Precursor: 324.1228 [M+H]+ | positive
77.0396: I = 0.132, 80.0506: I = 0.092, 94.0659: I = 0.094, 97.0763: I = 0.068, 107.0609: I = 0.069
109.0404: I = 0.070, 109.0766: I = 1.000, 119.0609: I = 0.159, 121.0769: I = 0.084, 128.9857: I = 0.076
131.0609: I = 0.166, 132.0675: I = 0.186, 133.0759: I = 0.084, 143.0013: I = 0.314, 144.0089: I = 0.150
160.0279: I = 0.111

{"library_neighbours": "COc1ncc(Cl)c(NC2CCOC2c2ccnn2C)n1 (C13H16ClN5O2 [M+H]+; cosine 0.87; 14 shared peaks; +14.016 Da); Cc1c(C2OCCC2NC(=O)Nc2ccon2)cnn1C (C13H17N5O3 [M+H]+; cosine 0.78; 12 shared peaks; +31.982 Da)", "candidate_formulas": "C11H19ClFN5O3 (-1.6 ppm), C14H18ClN5O2 (+1.9 ppm), C8H20ClF2N5O4 (-5.2 ppm); 51 CHNOPSFCl formulas within 10 ppm", "formula": "C14H18ClN5O2", "smiles": "COc1ncc(Cl)c(NC2CCOC2c2cnn(C)c2C)n1", "instrument": "Bruker timsTOF Pro 2", "collision_energy": "60 eV", "ccs": "174.2"}
